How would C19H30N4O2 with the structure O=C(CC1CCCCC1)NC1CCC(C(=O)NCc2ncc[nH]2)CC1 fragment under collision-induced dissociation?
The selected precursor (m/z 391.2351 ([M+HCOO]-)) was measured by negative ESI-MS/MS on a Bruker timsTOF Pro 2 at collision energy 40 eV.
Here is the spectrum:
- [140.108]=19 "C8H14NO-"
- [141.105]=5 "C7H13N2O-"
- [247.181]=77 "C15H23N2O-"
- [265.192]=100 "C15H25N2O2-"
- [345.229]=6 "C19H29N4O2-"
